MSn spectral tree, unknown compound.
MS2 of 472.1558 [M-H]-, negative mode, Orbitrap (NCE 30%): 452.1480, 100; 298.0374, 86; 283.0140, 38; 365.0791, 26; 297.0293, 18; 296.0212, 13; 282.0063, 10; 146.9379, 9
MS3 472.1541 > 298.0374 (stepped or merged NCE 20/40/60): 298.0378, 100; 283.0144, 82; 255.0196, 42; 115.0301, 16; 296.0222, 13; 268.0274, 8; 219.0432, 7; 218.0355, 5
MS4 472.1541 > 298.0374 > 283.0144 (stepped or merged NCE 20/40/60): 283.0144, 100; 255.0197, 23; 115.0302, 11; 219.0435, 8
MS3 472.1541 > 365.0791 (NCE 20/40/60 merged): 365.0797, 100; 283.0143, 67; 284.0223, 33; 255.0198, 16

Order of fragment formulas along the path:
C23H24ClFN5O3- -(C4H10FNO)-> C19H14ClN4O2-
Deduce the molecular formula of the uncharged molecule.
C23H25ClFN5O3
Which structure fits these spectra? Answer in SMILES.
CNC(=O)CN1CCC(Oc2cc3c(Nc4cccc(Cl)c4F)ncnc3cc2OC)CC1
What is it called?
Sapitinib
